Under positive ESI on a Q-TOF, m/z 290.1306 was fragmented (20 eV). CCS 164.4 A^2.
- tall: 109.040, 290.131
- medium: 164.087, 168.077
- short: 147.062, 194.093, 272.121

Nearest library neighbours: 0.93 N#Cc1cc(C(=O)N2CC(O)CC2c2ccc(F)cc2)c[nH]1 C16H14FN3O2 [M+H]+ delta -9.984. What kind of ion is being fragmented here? [M+H]+. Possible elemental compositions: C16H20NO2P (+0.5 ppm), C15H16FN3O2 (+2.3 ppm), C8H13F2N9O (+7.6 ppm); 25 CHNOPSFCl formulas within 10 ppm. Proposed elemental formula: C15H16FN3O2. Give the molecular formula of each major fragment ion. 194.093 C9H12N3O2+, 168.077 C7H10N3O2+, 164.087 C10H11FN+, 147.062 C10H8F+, 109.040 C5H5N2O+. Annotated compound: 5-(4-fluorophenyl)-1-(5-methyl-1H-pyrazole-4-carbonyl)pyrrolidin-3-ol. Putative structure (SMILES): C1(c2ccc(F)cc2)CC(O)CN1C(=O)c1cn[nH]c1C.
